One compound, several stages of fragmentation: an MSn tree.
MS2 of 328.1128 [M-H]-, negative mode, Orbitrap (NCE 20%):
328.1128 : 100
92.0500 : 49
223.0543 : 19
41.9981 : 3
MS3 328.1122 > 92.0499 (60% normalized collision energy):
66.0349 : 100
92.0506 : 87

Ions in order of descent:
C17H18N3O2S- -(C11H12N2O2S)-> C6H6N-
formula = C17H19N3O2S
smiles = O(c1ccc(C(=O)NCCc2ccncc2)cn1)C1CCSC1
